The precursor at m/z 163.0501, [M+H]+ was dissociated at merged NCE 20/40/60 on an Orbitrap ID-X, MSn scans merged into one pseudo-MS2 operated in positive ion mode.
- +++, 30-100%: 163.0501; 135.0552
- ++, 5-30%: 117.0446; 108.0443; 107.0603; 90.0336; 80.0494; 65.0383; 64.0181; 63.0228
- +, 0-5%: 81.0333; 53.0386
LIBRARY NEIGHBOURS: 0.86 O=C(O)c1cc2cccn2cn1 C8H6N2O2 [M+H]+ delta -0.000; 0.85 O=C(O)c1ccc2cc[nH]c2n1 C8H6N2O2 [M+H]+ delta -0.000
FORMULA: C8H6N2O2
FRAGMENTS: 135.0552 C7H7N2O+; 117.0446 C7H5N2+
RDBE: 7
SMILES: O=C(O)c1cccn2ccnc12
